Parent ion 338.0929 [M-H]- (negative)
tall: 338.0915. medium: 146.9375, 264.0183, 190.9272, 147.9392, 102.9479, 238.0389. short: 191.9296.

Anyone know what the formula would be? C13H17N5O4S. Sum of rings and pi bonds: 8. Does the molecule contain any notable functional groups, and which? sulfonamide; carbamate; benzene ring. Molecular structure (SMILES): c1(NC(=O)OCCCC)ccc(S(=O)(=O)Nn2cnnc2)cc1. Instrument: Orbitrap ID-X. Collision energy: NCE 20.
